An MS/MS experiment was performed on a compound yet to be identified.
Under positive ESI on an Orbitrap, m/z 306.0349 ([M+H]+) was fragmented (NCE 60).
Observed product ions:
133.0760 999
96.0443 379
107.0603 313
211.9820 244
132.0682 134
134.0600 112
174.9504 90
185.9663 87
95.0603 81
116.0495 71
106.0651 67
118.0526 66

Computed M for [M+H]+: 306.0349 - 1.0073 = 305.0276
The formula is C12H12BrN5 (+0.1 ppm, RDBE 9).
Fragment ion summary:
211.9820 C7H7BrN3+, loss of C5H6N2
185.9663 C5H5BrN3+, loss of C7H8N2
133.0760 C8H9N2+, loss of C4H4BrN3
132.0682 C8H8N2+, loss of C4H5BrN3
118.0526 C7H6N2+, loss of C5H7BrN3
116.0495 C8H6N+, loss of C4H7BrN4
107.0603 C6H7N2+, loss of C6H6BrN3
106.0651 C7H8N+, loss of C5H5BrN4
95.0603 C5H7N2+, loss of C7H6BrN3
Rough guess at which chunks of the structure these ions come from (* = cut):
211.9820 *CC(C*)Nc1ncc(Br)cn1
185.9663 *C(*)Nc1ncc(Br)cn1
133.0760 *C1CN(c2ccccn2)C1
132.0682 *C1CN(c2ccccn2)C1
We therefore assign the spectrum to Brc1cnc(NC2CN(c3ccccn3)C2)nc1, a compound of formula C12H12BrN5.
